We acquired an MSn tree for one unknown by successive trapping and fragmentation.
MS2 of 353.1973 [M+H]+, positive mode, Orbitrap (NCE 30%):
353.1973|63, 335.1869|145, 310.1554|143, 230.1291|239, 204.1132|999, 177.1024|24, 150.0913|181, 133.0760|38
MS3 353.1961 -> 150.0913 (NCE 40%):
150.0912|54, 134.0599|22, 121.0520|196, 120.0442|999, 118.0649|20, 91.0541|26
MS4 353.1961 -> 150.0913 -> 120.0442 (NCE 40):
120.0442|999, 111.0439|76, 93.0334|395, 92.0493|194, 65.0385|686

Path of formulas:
C20H25N4O2+ -(C11H13N3O)-> C9H12NO+ -(C2H6)-> C7H6NO+
Determine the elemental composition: C20H24N4O2
Which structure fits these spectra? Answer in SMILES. COc1ccccc1N1CCN(C(=O)c2cc(C)nc(C3CC3)n2)CC1
